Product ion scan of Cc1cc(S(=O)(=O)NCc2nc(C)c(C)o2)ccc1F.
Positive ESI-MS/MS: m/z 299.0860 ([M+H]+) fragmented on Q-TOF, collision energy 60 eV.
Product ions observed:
110.0608;1.00 | 109.0455;0.38 C7H6F+ | 83.0301;0.28 | 69.0349;0.06 | 98.0607;0.03 C5H8NO+ | 82.0662;0.02 C5H8N+ | 89.0394;0.02
